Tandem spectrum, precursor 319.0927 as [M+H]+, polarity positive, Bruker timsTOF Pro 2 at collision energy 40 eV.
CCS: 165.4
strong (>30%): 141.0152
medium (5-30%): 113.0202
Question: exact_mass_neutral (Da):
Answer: 318.0850
Question: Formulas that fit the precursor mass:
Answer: C13H16F2N2O3S (+1.4 ppm), C21H15FS (-7.6 ppm), C11H20ClFO7 (-8.6 ppm); 75 CHNOPSFCl formulas within 10 ppm
Question: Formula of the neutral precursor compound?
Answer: C13H16F2N2O3S
Question: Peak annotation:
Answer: 141.0152 C7H3F2O+; 113.0202 C6H3F2+
Question: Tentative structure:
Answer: c1ccc(F)c(C(=O)N2CCN(S(=O)(=O)CC)CC2)c1F
